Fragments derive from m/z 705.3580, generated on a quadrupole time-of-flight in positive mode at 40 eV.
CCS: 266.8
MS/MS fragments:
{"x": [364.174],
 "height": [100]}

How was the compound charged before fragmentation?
[2M+Na]+
Monoisotopic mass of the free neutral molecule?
341.1852
Candidate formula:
C18H23N5O2
